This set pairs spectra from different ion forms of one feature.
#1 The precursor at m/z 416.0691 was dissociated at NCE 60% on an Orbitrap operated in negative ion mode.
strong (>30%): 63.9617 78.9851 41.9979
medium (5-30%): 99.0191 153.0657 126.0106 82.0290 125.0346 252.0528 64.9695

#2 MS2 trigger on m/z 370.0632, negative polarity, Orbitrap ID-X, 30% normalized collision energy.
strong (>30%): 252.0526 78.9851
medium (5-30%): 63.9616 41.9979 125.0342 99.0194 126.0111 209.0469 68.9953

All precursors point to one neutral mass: 371.0709 from 416.0691 as [M+HCOO]-; 371.0705 from 370.0632 as [M-H]-.
Formula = C15H18ClN3O4S
Fragments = from the [M-H]- precursor, 126.0111 C6H5ClN-; 99.0194 C3H3N2O2-; 41.9979 CNO-
Smiles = O=C(CN1CCN(c2cccc(Cl)c2)C1=O)NC1CCS(=O)(=O)C1
